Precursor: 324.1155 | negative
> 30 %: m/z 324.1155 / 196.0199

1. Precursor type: [M-H]-
2. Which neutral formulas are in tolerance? C9H18F2N7O2P (0.0 ppm), C12H22Cl2FN5 (-2.6 ppm), C15H17F2N3O3 (-3.1 ppm), C13H16F5N3O (+4.4 ppm); 23 CHNOPSFCl formulas within 5 ppm
3. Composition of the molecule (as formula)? C15H17F2N3O3
4. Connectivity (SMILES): C1CCCC(NC(=O)CNC(=O)c2ccc(F)c(F)c2)C(=O)N1
5. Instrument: Orbitrap ID-X
6. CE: 30% (normalized)
